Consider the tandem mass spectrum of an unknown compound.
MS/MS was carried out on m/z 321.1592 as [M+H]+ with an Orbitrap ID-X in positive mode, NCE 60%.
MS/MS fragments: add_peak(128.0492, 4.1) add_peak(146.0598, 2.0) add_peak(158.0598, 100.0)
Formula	C20H20N2O2
Smiles	Cc1cc(C)c(NC(=O)COc2cccc3cccnc23)c(C)c1
